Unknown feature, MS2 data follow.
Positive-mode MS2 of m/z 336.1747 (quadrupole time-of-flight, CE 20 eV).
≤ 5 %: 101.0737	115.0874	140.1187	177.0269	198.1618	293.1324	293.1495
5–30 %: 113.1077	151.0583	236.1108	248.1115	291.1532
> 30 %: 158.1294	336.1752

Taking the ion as [M+H]+, the neutral mass is 336.1747 - 1.0073 = 335.1674 Da.
Elemental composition C17H25N3O2S (+2.0 ppm, RDBE 7), picked from 36 formulas within 10 ppm.
Key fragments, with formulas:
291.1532 C16H23N2OS+, loss of formamide (or NH3 + CO) (CH3NO)
236.1108 C13H18NOS+, loss of C4H8N2O
158.1294 C7H16N3O+, loss of C10H10OS
151.0583 C9H11S+, loss of C8H15N3O2
113.1077 C6H13N2+, loss of C11H13NO2S
Bond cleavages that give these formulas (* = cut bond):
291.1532 *CN1CCCN(C(=O)C(CC)Sc2ccccc2)CC1
158.1294 *N1CCCN(CC(N)=O)CC1
151.0583 *C(CC)Sc1ccccc1
113.1077 *CN1CCCN(*)CC1
Candidate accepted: c1ccccc1SC(CC)C(=O)N1CCCN(CC(N)=O)CC1, C17H25N3O2S.
